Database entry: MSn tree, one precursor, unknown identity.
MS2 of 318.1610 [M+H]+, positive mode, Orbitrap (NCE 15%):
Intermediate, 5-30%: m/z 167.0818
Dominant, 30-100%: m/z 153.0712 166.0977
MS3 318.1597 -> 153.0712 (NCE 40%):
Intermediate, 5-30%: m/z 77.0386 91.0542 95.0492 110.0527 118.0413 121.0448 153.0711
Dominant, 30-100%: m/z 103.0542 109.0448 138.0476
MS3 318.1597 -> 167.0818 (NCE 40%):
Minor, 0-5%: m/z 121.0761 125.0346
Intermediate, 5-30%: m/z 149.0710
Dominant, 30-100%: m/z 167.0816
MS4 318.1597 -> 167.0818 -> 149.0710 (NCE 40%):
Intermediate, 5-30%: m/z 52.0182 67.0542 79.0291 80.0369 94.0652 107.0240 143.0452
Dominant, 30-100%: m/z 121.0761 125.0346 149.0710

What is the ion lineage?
C17H21FN3O2+ -(C8H11N3O)-> C9H10FO+
Give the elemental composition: C17H20FN3O2
SMILES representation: C(=O)(NC(C)c1ccc(OC)c(F)c1)c1cn2c(n1)CCCC2
